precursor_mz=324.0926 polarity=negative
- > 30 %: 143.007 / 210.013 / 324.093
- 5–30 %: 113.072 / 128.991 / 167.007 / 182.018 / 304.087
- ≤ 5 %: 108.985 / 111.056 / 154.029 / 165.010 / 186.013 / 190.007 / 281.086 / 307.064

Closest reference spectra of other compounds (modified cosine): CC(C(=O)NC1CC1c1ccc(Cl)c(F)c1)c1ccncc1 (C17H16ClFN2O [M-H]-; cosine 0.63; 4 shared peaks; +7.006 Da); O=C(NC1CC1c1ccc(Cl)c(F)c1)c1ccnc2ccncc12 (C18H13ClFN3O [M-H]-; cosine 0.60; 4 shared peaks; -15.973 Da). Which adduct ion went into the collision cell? [M-H]-. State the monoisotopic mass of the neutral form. 325.0993. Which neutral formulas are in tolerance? C8H17ClFN9S (-0.4 ppm), C15H17ClFN3O2 (+1.7 ppm), C14H22Cl2FNO2 (-4.0 ppm); 55 CHNOPSFCl formulas within 10 ppm. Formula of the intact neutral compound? C15H17ClFN3O2. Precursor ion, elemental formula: C15H16ClFN3O2-. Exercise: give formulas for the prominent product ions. 210.013 C10H6ClFNO-; 182.018 C9H6ClFN-; 143.007 C7H5ClF-. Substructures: lactam; urea; benzene ring; piperazine; aryl fluoride; aryl chloride. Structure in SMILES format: CN1CCN(C(=O)NC2CC2c2ccc(Cl)c(F)c2)CC1=O. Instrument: Bruker timsTOF Pro 2. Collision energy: 20/40/60 eV combined. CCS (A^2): 178.2.
